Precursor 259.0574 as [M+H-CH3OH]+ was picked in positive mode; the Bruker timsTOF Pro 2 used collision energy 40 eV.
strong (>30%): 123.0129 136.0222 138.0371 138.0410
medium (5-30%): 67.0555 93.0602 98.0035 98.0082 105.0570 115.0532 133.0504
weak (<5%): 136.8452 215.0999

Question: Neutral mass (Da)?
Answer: 290.0759
Question: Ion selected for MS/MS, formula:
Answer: C10H15N2O2S2+
Question: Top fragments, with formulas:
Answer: 138.0371 C7H8NS+, 136.0222 C7H6NS+, 123.0129 C6H5NS+
Question: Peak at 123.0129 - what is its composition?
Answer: C6H5NS+
Question: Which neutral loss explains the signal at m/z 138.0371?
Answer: C3H7NO2S
Question: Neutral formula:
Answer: C11H18N2O3S2
Question: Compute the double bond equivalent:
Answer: 4
Question: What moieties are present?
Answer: methoxy, sulfonamide, thiazole
Question: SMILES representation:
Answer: COC(C)CS(=O)(=O)NC(c1nccs1)C1CC1
Question: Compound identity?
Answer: N-[cyclopropyl(1,3-thiazol-2-yl)methyl]-2-methoxypropane-1-sulfonamide
